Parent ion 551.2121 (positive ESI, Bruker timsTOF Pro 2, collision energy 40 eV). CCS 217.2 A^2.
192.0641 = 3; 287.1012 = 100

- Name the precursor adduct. [2M+Na]+
- What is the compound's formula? C13H16N2O4
- Elemental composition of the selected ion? C26H32N4NaO8+
- What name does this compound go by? 1-[3-(2-oxo-1,2-dihydropyridin-1-yl)propanoyl]pyrrolidine-3-carboxylic acid
- Which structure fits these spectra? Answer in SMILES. O=C(O)C1CCN(C(=O)CCn2ccccc2=O)C1
